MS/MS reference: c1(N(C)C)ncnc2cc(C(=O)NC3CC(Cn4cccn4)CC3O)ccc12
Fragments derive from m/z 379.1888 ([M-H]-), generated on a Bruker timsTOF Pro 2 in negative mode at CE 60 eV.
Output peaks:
67.0315 100 C3H3N2-
83.0527 10
116.0508 9 C8H6N-
157.0646 12
172.0851 11
172.0876 15 C10H10N3-
